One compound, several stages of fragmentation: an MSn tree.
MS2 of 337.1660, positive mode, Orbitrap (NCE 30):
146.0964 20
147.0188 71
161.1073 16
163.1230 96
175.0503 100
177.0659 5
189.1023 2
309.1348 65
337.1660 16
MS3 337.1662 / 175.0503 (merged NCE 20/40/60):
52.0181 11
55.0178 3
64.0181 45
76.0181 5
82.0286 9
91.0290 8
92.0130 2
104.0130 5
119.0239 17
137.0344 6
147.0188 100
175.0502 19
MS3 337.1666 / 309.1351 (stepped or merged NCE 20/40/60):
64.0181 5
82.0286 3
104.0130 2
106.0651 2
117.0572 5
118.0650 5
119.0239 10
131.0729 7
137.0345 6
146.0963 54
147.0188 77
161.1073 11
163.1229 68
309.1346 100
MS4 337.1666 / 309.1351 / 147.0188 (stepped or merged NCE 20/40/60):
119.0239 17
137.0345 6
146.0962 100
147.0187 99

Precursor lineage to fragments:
C19H21N4O2+, minus C10H14N2 gives C9H7N2O2+
C19H21N4O2+, minus C2H4 gives C17H17N4O2+, minus C10H14N2 gives C7H3N2O2+
1. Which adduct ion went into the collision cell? [M+H]+
2. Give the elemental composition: C19H20N4O2
3. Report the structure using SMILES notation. c1c(C(=O)N2CCC(c3ccccn3)CC2)cnc2onc(CC)c12
